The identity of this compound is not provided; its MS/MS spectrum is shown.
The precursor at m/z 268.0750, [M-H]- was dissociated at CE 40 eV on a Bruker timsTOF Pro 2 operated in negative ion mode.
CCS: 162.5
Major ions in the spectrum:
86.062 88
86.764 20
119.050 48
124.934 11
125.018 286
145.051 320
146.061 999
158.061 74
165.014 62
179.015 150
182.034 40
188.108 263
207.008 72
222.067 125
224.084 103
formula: C13H16ClNO3
name: 2-[1-(3-chloro-2-methylphenyl)-N-(propan-2-yl)formamido]acetic acid
smiles: Cc1c(Cl)cccc1C(=O)N(CC(=O)O)C(C)C
